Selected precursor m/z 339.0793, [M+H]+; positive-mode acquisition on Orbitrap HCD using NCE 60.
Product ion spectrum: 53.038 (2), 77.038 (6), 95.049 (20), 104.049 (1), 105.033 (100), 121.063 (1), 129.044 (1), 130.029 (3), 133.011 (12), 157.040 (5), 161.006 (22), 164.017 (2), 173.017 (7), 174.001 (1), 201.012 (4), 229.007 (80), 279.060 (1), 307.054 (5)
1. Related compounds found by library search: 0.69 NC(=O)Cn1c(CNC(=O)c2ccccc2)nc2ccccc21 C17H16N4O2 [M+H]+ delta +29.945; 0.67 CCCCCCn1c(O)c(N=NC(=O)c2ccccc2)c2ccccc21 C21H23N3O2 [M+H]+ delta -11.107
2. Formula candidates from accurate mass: C10H18N4O5S2 (+0.5 ppm), C18H14N2O3S (-1.4 ppm), C19H15O4P (+3.6 ppm), C18H12ClFN4 (-4.2 ppm), C12H20Cl2N4OS (-4.3 ppm); 53 CHNOPSFCl formulas within 5 ppm
3. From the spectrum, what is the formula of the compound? C18H14N2O3S
4. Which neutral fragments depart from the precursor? CH4O (methanol) to 307.054
5. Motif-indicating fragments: 105.033 = benzoyl; 77.038 = phenyl
6. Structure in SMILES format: COC(=O)Nc1nc(-c2ccccc2)c(C(=O)c2ccccc2)s1
